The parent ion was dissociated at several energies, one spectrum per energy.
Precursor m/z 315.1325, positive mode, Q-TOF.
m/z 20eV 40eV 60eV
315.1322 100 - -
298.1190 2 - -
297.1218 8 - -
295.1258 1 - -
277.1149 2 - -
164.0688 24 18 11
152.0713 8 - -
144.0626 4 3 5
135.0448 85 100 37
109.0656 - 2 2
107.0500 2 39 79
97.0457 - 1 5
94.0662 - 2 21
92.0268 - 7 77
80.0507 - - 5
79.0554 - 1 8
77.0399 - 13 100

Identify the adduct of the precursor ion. [M+H]+. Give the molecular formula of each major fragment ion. 164.0688 C7H9F3N+; 135.0448 C8H7O2+. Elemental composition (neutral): C15H17F3N2O2. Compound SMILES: COc1cccc(C(=O)NCC23CNCC2(C(F)(F)F)C3)c1.
